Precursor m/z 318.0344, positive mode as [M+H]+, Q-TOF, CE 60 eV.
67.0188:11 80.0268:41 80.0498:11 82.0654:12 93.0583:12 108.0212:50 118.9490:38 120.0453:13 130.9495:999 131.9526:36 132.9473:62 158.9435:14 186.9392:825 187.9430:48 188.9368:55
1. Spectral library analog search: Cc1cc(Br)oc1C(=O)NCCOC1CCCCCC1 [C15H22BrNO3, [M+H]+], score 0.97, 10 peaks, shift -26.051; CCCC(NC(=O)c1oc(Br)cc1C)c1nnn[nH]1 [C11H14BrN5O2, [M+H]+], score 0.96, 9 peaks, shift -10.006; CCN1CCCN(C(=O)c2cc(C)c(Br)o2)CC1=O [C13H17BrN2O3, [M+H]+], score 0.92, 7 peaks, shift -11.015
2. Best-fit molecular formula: C12H16BrNO4
3. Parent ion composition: C12H17BrNO4+
4. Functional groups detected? amide, alcohol, methoxy, pyrrolidine, furan, aryl bromide
5. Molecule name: [(2S,4S)-1-(5-bromo-3-methylfuran-2-carbonyl)-4-methoxypyrrolidin-2-yl]methanol
6. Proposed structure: COC1CC(CO)N(C(=O)c2oc(Br)cc2C)C1
